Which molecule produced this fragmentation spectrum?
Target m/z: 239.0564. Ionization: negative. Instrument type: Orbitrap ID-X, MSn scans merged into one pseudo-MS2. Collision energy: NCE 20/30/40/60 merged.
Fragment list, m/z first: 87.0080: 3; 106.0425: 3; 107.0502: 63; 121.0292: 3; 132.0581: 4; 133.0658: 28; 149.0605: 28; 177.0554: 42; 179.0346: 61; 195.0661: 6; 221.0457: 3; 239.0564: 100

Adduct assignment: [M-H]-
Monoisotopic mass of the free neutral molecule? 240.0634
Elemental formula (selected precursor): C11H11O6-
Annotate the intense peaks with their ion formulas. 221.0457 C11H9O5-, 195.0661 C10H11O4-, 179.0346 C9H7O4-, 177.0554 C10H9O3-, 149.0605 C9H9O2-, 133.0658 C9H9O-, 132.0581 C9H8O-, 107.0502 C7H7O-
Formula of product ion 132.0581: C9H8O-
Which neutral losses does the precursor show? H2O (water) to 221.0457, CO2 (carbon dioxide) to 195.0661, C2H4O2 (acetic acid) to 179.0346
Neutral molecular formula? C11H12O6
Double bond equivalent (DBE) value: 6
Chemical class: Phenylpropanoids and polyketides > Phenylpropanoic acids
Substructures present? carboxylic acid, phenol, alcohol, benzene ring
What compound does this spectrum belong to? Eucomic acid
Annotated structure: O=C(O)CC(O)(Cc1ccc(O)cc1)C(=O)O
